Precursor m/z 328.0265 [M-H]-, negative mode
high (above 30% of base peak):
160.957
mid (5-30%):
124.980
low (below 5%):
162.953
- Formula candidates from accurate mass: C7H16ClF3N3O2PS (-1.1 ppm), C13H13Cl2N3O3 (+1.2 ppm), C10H10F3NO8 (-6.3 ppm), C11H12Cl2F3N3O (+8.6 ppm); 92 CHNOPSFCl formulas within 10 ppm
- Predicted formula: C13H13Cl2N3O3
- Annotate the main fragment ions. 160.957 C6H3Cl2O-; 124.980 C6H2ClO-
- Structure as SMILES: O=C(COc1cc(Cl)ccc1Cl)NC(C)c1nc(C)no1
- Instrument: Bruker timsTOF Pro 2
- Energy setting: 40 eV
- CCS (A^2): 174.4
